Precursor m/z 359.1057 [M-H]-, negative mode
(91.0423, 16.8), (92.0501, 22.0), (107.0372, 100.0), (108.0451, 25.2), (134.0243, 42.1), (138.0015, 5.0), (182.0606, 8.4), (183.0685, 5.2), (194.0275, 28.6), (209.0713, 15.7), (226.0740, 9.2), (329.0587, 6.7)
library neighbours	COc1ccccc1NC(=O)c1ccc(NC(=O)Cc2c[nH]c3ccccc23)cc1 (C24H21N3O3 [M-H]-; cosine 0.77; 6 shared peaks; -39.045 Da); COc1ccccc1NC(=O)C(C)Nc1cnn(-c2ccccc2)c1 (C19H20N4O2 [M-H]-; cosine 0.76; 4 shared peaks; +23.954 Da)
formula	C18H20N2O4S
fragments	226.0740 C13H10N2O2-, 209.0713 C13H9N2O-, 194.0275 C9H8NO2S-, 134.0243 C7H4NO2-, 108.0451 C6H6NO-, 107.0372 C6H5NO-, 92.0501 C6H6N-, 91.0423 C6H5N-
class	Benzene and substituted derivatives / Anilides
groups	amide, aniline nitrogen, sulfonamide, benzene ring
smiles	S(=O)(=O)(Nc1ccccc1C(=O)Nc1ccccc1OCC)C1CC1
instrument	Orbitrap ID-X
collision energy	NCE 60%
